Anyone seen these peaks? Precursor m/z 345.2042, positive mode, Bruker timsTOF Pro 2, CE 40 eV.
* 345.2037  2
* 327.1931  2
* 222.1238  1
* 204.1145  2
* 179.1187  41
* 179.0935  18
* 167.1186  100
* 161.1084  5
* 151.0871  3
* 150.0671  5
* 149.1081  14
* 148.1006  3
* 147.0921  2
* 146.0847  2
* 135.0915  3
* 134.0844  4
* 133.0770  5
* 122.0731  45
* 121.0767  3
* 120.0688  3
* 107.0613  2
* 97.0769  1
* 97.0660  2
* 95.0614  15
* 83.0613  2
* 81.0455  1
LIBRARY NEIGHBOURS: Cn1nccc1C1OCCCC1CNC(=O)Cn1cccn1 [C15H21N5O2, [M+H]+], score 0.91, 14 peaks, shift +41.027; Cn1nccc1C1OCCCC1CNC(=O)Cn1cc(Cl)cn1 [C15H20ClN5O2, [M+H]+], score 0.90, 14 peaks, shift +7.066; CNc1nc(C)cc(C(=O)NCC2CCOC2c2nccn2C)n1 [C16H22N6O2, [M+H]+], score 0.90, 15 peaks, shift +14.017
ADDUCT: [M+H]+
FORMULA: C17H24N6O2
SMILES: CNc1nc(C)cc(C(=O)NCC2CCCOC2c2nccn2C)n1
NAME: 6-methyl-N-{[(2R,3S)-2-(1-methyl-1H-imidazol-2-yl)oxan-3-yl]methyl}-2-(methylamino)pyrimidine-4-carboxamide
